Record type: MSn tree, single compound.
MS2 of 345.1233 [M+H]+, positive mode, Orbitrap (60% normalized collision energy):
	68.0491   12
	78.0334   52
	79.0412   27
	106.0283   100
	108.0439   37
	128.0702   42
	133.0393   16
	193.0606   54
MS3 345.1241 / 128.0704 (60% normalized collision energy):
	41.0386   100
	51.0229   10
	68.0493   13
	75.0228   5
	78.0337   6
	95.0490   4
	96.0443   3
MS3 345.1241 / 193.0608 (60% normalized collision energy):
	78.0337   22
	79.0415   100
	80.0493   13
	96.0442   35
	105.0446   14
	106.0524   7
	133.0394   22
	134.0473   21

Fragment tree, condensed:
C18H18FN2O4+, minus C12H8FNO2 gives C6H10NO2+
C18H18FN2O4+, minus C9H9FO gives C9H9N2O3+
Formula	C18H17FN2O4
Smiles	C1C(Oc2ccccc2F)CC(C(=O)OC)N1C(=O)c1cccnc1
